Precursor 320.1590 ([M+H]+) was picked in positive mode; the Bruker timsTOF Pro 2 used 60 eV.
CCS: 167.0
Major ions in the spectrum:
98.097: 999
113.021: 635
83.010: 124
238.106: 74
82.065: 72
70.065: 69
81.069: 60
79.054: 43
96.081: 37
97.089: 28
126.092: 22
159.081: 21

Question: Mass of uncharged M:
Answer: 319.1508
Question: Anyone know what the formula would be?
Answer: C14H20F3N3O2
Question: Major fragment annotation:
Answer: 238.106 C10H15F3NO2+; 113.021 C3H4F3O+; 98.097 C6H12N+; 83.010 C2H2F3+; 82.065 C5H8N+; 81.069 C6H9+; 79.054 C6H7+; 70.065 C4H8N+
Question: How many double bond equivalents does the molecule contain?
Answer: 5
Question: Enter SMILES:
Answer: Cc1cnn(CC2CCCCN2C(=O)COCC(F)(F)F)c1
